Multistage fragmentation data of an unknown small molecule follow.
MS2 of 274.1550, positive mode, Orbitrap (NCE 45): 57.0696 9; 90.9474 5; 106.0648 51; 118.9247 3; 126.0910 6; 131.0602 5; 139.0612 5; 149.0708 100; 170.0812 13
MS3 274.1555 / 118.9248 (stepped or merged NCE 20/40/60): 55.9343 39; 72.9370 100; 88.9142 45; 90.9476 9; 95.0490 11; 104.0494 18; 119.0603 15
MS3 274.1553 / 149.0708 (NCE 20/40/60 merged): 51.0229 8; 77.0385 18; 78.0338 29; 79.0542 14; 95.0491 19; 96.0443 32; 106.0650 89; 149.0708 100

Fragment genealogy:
C15H20N3O2+, minus C7H11NO gives C8H9N2O+
Q: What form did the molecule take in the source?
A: [M+H]+
Q: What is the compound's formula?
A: C15H19N3O2
Q: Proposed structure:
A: CCc1cccnc1NC(=O)c1cc(C(C)(C)C)on1
